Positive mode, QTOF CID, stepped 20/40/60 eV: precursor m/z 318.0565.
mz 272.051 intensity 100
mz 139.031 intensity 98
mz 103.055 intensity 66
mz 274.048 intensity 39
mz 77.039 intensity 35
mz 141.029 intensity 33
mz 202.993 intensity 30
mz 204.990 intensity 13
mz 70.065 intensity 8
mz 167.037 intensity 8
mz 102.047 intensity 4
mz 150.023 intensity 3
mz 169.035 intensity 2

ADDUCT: [M+H]+
NEUTRAL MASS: 317.0489
CANDIDATE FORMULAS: C8H13F2N3O6S (-0.3 ppm), C13H16ClNO4S (+1.2 ppm), C15H7N7S (+2.7 ppm), C9H15ClF2N3O3P (-4.9 ppm), C13H10F3NO5 (-5.9 ppm); 73 CHNOPSFCl formulas within 10 ppm
FORMULA: C13H16ClNO4S
NEUTRAL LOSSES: CH2O2 (formic acid (or H2O + CO)) to 272.051
SMILES: Cc1cc(S(=O)(=O)N2CCCC2C(=O)O)c(C)cc1Cl
